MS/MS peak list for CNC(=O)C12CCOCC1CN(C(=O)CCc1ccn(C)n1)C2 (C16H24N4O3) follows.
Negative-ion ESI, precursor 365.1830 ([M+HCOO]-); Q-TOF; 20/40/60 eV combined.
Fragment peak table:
| m/z | rel. int. |
|---|---|
| 319.1779 | 999 |
| 232.1462 | 266 |
| 183.1134 | 95 |
| 152.0828 | 62 |
| 244.1452 | 52 |
